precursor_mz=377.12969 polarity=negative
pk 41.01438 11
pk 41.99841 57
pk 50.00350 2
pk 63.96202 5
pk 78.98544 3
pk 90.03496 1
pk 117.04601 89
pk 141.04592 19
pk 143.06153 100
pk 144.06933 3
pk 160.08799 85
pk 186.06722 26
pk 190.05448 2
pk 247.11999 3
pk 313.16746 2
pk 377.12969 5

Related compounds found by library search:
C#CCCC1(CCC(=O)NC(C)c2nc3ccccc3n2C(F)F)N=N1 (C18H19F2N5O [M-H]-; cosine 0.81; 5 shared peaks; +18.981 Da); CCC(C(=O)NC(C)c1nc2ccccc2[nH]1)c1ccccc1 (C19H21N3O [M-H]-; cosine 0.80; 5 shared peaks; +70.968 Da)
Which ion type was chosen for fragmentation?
[M-H]-
Identify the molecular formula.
C17H22N4O4S
Give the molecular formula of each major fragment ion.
186.06722 C10H8N3O-, 160.08799 C9H10N3-, 143.06153 C9H7N2-, 117.04601 C7H5N2-, 41.99841 CNO-
What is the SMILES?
CC(NC(=O)N1CCOC2(CCS(=O)(=O)C2)C1)c1nc2ccccc2[nH]1
Instrument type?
Orbitrap ID-X, MSn scans merged into one pseudo-MS2
Collision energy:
merged NCE 20/30/40/60
